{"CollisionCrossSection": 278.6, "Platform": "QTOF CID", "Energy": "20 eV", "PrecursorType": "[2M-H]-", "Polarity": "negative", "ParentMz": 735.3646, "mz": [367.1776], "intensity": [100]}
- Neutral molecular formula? C20H24N4O3
